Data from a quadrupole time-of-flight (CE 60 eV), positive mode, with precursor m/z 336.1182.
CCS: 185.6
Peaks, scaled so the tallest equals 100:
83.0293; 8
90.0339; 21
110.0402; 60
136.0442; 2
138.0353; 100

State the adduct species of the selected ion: [M+H]+. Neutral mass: 335.1104. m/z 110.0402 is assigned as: C6H5FN+. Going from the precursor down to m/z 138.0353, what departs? C9H14N2OS. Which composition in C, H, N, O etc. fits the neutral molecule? C16H18FN3O2S. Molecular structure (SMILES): CC(C)CC(=O)Nc1ccc(C(=O)N(C)c2nccs2)cc1F. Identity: 3-fluoro-N-methyl-4-(3-methylbutanamido)-N-(1,3-thiazol-2-yl)benzamide.
